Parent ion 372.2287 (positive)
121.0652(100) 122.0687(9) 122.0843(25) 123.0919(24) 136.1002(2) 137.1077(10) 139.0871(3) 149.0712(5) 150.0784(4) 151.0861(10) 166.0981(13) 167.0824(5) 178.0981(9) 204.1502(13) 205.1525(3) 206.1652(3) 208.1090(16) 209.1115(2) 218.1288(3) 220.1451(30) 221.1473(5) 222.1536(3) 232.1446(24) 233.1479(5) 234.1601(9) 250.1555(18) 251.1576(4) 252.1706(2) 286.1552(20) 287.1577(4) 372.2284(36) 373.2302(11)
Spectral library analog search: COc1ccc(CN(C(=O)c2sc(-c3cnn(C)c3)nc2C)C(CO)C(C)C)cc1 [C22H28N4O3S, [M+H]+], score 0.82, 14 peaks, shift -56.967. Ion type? [M+H]+. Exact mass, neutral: 371.2209. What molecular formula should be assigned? C21H29N3O3. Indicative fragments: 121.0652 = methoxybenzyl. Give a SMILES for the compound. COc1ccc(CN(C(=O)c2ccnc(N(C)C)c2)C(CO)C(C)C)cc1. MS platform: Bruker timsTOF Pro 2. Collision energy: 40 eV. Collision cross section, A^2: 192.3.
